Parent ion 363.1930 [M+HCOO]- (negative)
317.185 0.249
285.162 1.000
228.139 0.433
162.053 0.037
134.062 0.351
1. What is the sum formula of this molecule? C18H26N2O3
2. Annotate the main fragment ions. 285.162 C17H21N2O2-, 228.139 C15H18NO-, 134.062 C8H8NO-
3. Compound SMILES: CNC(=O)c1cccc(C(=O)NCC2(CCOC)CCCC2)c1
4. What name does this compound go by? N1-{[1-(2-methoxyethyl)cyclopentyl]methyl}-N3-methylbenzene-1,3-dicarboxamide
5. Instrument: Bruker timsTOF Pro 2
6. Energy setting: 40 eV
7. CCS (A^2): 189.4
